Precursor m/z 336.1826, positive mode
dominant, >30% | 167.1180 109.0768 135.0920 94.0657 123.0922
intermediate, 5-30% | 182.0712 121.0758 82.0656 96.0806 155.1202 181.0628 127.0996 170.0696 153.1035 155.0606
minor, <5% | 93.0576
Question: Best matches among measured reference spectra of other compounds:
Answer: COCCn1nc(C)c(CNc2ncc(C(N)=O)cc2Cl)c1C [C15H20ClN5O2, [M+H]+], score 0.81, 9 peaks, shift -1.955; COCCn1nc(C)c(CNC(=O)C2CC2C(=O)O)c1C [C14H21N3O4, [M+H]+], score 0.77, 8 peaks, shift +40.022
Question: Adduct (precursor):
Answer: [M+H]+
Question: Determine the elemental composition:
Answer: C19H21N5O
Question: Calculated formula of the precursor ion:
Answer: C19H22N5O+
Question: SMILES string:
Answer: COCCn1nc(C)c(CNc2cc(C#N)nc3ccccc23)c1C
Question: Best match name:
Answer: 4-({[1-(2-methoxyethyl)-3,5-dimethyl-1H-pyrazol-4-yl]methyl}amino)quinoline-2-carbonitrile
Question: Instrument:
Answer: Bruker timsTOF Pro 2
Question: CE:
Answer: 40 eV
Question: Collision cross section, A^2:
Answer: 181.1
